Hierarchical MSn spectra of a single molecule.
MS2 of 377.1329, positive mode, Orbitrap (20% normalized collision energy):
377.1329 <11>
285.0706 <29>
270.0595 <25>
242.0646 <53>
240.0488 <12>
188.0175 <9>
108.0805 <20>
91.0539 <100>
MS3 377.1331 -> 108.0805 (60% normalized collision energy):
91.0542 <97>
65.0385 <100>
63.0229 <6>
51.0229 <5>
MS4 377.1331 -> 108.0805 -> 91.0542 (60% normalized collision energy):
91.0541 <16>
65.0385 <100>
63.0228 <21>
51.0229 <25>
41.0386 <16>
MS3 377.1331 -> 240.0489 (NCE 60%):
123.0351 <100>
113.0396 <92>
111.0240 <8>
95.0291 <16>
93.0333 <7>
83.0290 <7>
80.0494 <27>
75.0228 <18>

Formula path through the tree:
C19H22FN2O3S+ -(C12H12FNO3S)-> C7H10N+ -(H3N)-> C7H7+
C19H22FN2O3S+ -(C8H11NO)-> C11H11FNO2S+
ADDUCT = [M+H]+
FORMULA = C19H21FN2O3S
SMILES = O=C(NCc1ccccc1)C1CCN(S(=O)(=O)c2ccccc2F)CC1
